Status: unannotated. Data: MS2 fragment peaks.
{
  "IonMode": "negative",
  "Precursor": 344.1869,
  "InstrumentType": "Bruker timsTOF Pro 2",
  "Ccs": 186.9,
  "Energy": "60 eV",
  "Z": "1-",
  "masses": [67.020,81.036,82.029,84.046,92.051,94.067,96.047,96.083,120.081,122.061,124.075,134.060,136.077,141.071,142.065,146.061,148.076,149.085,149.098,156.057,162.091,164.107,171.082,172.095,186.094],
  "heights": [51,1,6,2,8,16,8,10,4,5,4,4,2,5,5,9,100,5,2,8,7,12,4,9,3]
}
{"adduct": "[M-H]-", "formula": "C20H27NO4", "groups": "carboxylic acid; amide; methoxy; benzene ring; piperidine", "smiles": "OC(=O)C1(COC)CCCN(C(=O)CC2CC(c3ccccc3)C2)C1"}
